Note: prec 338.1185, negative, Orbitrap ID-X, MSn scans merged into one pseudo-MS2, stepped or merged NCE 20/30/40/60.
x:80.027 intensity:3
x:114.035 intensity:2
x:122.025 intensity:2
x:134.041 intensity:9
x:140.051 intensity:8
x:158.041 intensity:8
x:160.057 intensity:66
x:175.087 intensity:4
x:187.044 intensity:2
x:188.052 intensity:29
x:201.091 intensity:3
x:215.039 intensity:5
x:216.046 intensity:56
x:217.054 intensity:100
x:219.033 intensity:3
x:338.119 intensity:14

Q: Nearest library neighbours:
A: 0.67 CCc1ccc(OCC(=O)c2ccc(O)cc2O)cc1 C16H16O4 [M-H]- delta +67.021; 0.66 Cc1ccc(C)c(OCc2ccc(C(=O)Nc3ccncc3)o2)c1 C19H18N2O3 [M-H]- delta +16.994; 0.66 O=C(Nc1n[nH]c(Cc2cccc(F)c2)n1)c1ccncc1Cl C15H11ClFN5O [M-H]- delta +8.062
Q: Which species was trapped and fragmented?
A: [M-H]-
Q: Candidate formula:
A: C20H18FNO3
Q: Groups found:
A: amide; benzene ring; furan; aryl fluoride
Q: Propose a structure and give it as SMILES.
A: Cc1ccc(OCc2ccc(C(=O)Nc3ccc(F)cc3)o2)cc1C
